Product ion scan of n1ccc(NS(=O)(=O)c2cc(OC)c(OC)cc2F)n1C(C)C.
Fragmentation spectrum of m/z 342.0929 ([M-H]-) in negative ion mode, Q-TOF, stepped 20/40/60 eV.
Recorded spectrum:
large, over 30%: 342.093
medium, 5 to 30%: 264.044 / 292.039 / 164.015 / 157.028 / 307.063 / 228.077 / 263.107
small, up to 5%: 185.023 / 327.069 / 140.028 / 306.054 / 160.040 / 176.035 / 186.030 / 179.038 / 248.084 / 125.005 / 322.086
Collision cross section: 176.0
